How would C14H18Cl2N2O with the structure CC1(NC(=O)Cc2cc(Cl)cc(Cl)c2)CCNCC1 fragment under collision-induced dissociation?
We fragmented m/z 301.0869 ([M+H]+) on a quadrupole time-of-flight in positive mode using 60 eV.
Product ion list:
69.071 [10%] 71.086 [2%] 89.040 [5%] 98.097 [14%] 99.001 [3%] 123.000 [13%] 132.961 [5%] 158.977 [100%]
Ion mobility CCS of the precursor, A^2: 172.4
